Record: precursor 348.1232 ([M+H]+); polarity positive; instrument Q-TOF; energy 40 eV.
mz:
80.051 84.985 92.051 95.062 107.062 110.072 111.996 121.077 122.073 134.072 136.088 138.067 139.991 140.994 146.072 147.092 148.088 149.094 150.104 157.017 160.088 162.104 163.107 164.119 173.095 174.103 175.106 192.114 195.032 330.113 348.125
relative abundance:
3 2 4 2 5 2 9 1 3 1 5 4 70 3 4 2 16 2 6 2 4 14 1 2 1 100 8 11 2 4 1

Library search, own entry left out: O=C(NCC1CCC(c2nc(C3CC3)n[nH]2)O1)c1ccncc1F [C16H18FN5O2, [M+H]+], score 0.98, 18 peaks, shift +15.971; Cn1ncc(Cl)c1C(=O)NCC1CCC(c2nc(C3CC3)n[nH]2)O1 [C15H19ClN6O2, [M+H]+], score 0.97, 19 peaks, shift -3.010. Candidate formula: C16H18ClN5O2. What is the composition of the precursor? C16H19ClN5O2+. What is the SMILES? C1CC1c1n[nH]c(C2CCC(CNC(=O)c3ccncc3Cl)O2)n1.
